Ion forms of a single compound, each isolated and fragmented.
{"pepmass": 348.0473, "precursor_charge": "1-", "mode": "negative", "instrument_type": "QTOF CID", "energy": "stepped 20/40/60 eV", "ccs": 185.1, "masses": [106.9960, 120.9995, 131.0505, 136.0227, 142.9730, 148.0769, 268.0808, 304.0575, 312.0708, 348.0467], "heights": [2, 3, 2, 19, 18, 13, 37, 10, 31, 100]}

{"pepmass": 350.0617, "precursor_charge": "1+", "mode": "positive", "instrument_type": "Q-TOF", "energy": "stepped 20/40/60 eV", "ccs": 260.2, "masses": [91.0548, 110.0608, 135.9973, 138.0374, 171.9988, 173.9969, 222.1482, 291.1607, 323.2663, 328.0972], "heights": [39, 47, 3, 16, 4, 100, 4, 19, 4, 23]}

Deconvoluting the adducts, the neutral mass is 349.0546 from 348.0473 as [M-H]-; 349.0544 from 350.0617 as [M+H]+.
Formula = C17H16ClNO3S
Fragments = from the [M-H]- precursor, 312.0708 C17H14NO3S-; 268.0808 C16H14NOS-; 148.0769 C9H10NO-; 142.9730 C6H4ClS-; 136.0227 C7H6NS-
Smiles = O=C(O)c1ccc(CCC(=O)N2CCc3sc(Cl)cc3C2)cc1
